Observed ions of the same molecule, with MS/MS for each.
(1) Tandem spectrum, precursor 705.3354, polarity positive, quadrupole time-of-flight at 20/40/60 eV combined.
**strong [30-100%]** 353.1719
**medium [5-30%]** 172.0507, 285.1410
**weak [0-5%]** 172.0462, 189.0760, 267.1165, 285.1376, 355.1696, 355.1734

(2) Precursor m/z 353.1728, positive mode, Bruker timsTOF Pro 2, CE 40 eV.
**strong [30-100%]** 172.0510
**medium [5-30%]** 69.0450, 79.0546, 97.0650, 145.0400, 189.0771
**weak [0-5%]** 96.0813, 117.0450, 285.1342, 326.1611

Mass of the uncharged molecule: 352.1641 from 705.3354 as [2M+H]+, 352.1655 from 353.1728 as [M+H]+.
Proposed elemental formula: C18H20N6O2. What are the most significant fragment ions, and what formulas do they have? from the [2M+H]+ precursor, 353.1719 C18H21N6O2+, 189.0760 C9H9N4O+, 172.0507 C9H6N3O+. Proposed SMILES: O=C(NC1CC(Cn2ccnc2)CC1O)c1ccc(-n2cnnc2)cc1.
